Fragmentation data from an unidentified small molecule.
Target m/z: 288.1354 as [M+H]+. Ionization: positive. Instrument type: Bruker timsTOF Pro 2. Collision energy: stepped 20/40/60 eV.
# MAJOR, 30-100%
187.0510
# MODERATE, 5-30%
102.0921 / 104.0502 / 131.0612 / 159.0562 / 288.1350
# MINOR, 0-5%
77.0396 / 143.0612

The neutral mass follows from [M+H]+ as 288.1354 - 1.0073 = 287.1281 Da.
A 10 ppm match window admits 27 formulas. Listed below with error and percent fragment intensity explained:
C15H17N3O3 +3.9 ppm, 99%
C10H18ClN7O +6.9 ppm, 78%
C8H14FN9O2 +9.3 ppm, 99%
Rather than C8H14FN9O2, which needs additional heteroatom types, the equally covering C15H17N3O3 is selected (+3.9 ppm, RDBE 9).
The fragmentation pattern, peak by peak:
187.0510 C10H7N2O2+, loss of C5H11NO
159.0562 C9H7N2O+, loss of C6H11NO2
131.0612 C8H7N2+, loss of C7H11NO3
102.0921 C5H12NO+, loss of C10H6N2O2
Assign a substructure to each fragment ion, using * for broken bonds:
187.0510 *C(=O)c1cnc2nc(C)ccc2c1O
159.0562 *c1cnc2nc(C)ccc2c1O
102.0921 *N1CC(C)(OC)C1
Compound: 3-(3-methoxy-3-methylazetidine-1-carbonyl)-7-methyl-1,8-naphthyridin-4-ol. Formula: C15H17N3O3. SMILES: COC1(C)CN(C(=O)c2cnc3nc(C)ccc3c2O)C1.
